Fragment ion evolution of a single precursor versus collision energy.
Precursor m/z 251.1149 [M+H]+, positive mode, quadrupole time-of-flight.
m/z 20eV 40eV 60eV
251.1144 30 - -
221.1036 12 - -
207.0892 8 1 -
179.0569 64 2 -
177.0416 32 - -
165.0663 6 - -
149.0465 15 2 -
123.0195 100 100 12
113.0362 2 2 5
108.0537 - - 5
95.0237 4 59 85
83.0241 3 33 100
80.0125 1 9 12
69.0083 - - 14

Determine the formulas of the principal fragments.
221.1036 C10H13N4O2+, 179.0569 C7H7N4O2+, 177.0416 C7H5N4O2+, 149.0465 C6H5N4O+, 95.0237 C4H3N2O+, 83.0241 C3H3N2O+, 80.0125 C4H2NO+, 69.0083 C2HN2O+
Give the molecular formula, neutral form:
C11H14N4O3
Putative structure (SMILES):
CCCn1nc(-c2nc(COC)no2)ccc1=O
